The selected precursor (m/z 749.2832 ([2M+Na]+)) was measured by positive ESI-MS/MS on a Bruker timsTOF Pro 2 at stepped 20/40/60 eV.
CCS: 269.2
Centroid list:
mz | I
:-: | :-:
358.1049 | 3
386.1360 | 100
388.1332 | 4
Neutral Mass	363.1462
Formula	C17H22ClN5O2
